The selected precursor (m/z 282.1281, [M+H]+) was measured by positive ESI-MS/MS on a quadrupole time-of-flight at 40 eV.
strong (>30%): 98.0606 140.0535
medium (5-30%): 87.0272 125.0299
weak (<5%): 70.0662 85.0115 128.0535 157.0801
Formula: C13H19N3O2S
Smiles: CCc1cnc(CCNC(=O)C2CCC(=O)N2C)s1
